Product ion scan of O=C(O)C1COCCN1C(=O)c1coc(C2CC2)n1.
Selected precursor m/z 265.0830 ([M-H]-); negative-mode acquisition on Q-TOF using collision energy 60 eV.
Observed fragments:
Faint: [107.0592]
Moderate: [80.0493	81.0347	109.0540]
Intense: [108.0446]
